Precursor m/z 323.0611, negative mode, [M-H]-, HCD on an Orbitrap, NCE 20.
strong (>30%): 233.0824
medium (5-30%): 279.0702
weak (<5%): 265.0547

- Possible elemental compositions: C16H12N4O2S (+0.9 ppm), C12H17FO7S (+1.5 ppm), C13H10F2N4O4 (+4.2 ppm), C14H17N2O3PS (-4.2 ppm), C9H16ClF3N2O5 (-5.0 ppm); 46 CHNOPSFCl formulas within 5 ppm
- Elemental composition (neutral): C16H12N4O2S
- What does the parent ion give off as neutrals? CO2 (carbon dioxide) to 279.0702
- Count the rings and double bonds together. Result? 13
- Top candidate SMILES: O=C(O)CSc1nnc2n(-c3ccccc3)c3ccccc3n12
